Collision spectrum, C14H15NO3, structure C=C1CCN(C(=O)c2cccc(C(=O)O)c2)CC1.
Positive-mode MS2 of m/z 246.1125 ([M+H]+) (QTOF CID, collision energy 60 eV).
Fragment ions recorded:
strong (>30%): 65.039 75.023 93.034 121.029
medium (5-30%): 74.016 77.040 79.054 103.020 141.071 149.024
weak (<5%): 81.072 105.033 115.055 128.061 132.046
Collision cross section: 157.3
